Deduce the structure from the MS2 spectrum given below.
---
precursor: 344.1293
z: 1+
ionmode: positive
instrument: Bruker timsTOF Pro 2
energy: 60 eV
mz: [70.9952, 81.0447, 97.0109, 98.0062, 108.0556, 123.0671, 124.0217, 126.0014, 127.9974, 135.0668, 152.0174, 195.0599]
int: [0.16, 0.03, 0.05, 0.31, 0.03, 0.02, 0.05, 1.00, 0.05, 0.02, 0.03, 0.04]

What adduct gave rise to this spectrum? [M+H]+
Annotated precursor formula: C15H18N7OS+
What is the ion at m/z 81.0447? C4H5N2+
Assign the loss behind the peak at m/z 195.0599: C6H7N5
Suggest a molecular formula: C15H17N7OS
Give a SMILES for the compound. Cc1nc2cncc(N3CCN(C(=O)c4scnc4C)CC3)n2n1
